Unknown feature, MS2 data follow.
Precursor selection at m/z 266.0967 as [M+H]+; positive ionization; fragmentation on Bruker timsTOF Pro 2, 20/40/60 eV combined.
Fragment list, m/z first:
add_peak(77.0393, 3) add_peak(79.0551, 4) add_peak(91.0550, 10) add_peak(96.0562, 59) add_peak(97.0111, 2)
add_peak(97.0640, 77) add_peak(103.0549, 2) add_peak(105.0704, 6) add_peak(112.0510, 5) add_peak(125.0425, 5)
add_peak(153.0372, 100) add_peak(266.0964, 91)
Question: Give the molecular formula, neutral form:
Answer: C12H15N3O2S
Question: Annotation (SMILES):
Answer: Cc1ccc(S(=O)(=O)Cc2ncnn2C)cc1C
